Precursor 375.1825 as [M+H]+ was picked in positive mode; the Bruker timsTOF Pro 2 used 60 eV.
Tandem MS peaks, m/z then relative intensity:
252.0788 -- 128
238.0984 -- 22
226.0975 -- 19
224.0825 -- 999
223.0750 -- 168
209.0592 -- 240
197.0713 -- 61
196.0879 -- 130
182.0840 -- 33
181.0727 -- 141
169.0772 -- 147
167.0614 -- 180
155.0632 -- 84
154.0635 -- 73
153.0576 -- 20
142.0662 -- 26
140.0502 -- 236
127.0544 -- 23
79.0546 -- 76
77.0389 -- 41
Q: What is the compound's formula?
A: C22H22N4O2
Q: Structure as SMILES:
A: Cn1c(=O)[nH]c2ncc(-c3cccc(C(=O)N4CC5C6CCC(C6)C54)c3)cc21
Q: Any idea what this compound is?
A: 6-(3-{3-azatricyclo[4.2.1.0,2,5]nonane-3-carbonyl}phenyl)-1-methyl-1H,2H,3H-imidazo[4,5-b]pyridin-2-one
